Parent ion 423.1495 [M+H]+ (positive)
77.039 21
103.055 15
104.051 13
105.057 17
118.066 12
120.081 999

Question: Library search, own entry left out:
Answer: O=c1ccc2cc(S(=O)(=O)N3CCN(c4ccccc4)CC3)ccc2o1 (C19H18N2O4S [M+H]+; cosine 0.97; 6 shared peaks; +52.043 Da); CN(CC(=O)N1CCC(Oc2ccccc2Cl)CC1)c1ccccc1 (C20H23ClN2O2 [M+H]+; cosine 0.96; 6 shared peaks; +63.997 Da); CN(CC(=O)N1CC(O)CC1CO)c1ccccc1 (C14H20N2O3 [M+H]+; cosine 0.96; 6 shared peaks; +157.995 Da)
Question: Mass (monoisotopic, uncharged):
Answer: 422.1413
Question: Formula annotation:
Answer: C22H22N4O3S
Question: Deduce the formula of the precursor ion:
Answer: C22H23N4O3S+
Question: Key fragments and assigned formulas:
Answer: 120.081 C8H10N+
Question: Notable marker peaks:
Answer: 77.039 = phenyl
Question: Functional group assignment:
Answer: amide, aniline nitrogen, sulfonamide, benzene ring, pyridine, piperazine
Question: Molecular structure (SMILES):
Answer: S(=O)(=O)(c1ccc(NC(=O)c2ccncc2)cc1)N1CCN(c2ccccc2)CC1
Question: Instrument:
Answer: Bruker timsTOF Pro 2
Question: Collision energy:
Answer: 60 eV
Question: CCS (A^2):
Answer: 208.0
